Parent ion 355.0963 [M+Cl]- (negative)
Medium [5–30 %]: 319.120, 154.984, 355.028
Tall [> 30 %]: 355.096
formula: C18H16N4O2
fragments: 319.120 C18H15N4O2-
smiles: NC(=O)c1cccc(CCNC(=O)c2ccc3nccnc3c2)c1
instrument: Orbitrap ID-X
collision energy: stepped or merged NCE 15/20/60
